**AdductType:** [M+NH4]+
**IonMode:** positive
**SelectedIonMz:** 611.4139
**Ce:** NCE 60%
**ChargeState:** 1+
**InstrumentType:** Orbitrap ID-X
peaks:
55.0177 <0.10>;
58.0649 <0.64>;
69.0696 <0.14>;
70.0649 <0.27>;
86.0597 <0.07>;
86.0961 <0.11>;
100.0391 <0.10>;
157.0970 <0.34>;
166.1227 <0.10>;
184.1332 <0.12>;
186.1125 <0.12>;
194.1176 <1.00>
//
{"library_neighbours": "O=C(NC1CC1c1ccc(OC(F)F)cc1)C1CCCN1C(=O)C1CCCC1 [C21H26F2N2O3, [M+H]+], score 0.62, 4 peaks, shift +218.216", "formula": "C30H51N5O7", "groups": "lactone; lactam; pyrrolidine", "smiles": "CCC(C)C1NC(=O)C2CCCN2C(=O)C(CC(C)C)OC(=O)CCNC(=O)C(C)N(C)C(=O)C(C(C)C)N(C)C1=O", "name": "Destruxin B", "main_family": "Clavicipitaceae"}
